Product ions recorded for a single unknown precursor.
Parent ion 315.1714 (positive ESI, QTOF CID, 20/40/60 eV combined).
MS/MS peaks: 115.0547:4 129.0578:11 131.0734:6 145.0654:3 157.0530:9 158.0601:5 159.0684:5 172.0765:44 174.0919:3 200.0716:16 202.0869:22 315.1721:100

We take [M+H]+, so the intact neutral weighs 315.1714 - 1.0073 = 314.1641 Da.
Tolerance 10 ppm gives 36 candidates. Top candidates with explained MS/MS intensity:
C9H24FN6O3P +3.1 ppm, 73%
C18H22N2O3 +3.4 ppm, 96%
C11H19FN8O2 +8.4 ppm, 65%
C18H22N2O3 was retained as the molecular formula: +3.4 ppm, RDBE 9, best fragment agreement.
Formulas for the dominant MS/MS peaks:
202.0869 C12H12NO2+, loss of C6H11NO
200.0716 C12H10NO2+, loss of C6H13NO
172.0765 C11H10NO+, loss of C7H13NO2
157.0530 C10H7NO+, loss of C8H16NO2
129.0578 C9H7N+, loss of C9H16NO3
Which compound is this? N-(cyclopropylmethyl)-N-(2-hydroxyethyl)-6-methoxy-2-methylquinoline-3-carboxamide, C18H22N2O3, SMILES COc1ccc2nc(C)c(C(=O)N(CCO)CC3CC3)cc2c1.
